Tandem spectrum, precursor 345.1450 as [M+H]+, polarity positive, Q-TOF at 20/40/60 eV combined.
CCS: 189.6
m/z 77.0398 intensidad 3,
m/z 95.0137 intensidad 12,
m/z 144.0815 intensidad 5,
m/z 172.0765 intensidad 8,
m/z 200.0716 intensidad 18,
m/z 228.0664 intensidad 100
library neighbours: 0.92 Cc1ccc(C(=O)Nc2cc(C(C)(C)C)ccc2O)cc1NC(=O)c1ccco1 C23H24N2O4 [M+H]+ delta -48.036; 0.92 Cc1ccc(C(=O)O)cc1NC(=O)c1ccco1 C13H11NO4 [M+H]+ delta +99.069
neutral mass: 344.1372
formula: C18H20N2O5
fragments: 228.0664 C13H10NO3+; 200.0716 C12H10NO2+; 172.0765 C11H10NO+; 144.0815 C10H10N+; 95.0137 C5H3O2+
diagnostic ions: 77.0398 = phenyl
rdbe: 10
smiles: Cc1ccc(C(=O)NCC(=O)OC(C)C)cc1NC(=O)c1ccco1
